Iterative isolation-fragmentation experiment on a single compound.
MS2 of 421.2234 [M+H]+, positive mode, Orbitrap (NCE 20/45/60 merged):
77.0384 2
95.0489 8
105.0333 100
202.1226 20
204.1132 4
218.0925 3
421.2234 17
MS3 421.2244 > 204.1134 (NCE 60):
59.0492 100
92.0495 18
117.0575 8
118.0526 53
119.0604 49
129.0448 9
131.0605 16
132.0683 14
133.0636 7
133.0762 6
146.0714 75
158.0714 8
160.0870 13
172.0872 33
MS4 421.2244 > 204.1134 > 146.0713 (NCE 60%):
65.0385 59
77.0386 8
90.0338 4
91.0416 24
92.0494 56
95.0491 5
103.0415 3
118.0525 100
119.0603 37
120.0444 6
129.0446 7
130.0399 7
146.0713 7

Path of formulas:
C24H29N4O3+ -(C13H15NO2)-> C11H14N3O+ -(C3H6O)-> C8H8N3+
Formula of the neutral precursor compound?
C24H28N4O3
In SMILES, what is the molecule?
COCCn1c(NC(=O)C2(C)CCCN(C(=O)c3ccccc3)C2)nc2ccccc21
